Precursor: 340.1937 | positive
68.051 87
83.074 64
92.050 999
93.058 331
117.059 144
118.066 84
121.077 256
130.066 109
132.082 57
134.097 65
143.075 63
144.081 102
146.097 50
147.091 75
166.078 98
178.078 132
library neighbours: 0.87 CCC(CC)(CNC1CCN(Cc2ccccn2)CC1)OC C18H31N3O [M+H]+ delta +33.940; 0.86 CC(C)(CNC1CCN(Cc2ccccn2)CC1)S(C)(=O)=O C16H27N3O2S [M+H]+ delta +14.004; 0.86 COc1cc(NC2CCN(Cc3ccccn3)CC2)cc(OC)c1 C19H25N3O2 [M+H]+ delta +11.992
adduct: [M+H]+
formula: C19H22FN5
smiles: Cn1c(NC2CCN(Cc3ccccn3)CC2)nc2c(F)cccc21
name: 4-fluoro-1-methyl-N-{1-[(pyridin-2-yl)methyl]piperidin-4-yl}-1H-1,3-benzodiazol-2-amine
instrument: Bruker timsTOF Pro 2
collision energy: 60 eV
ccs: 251.2
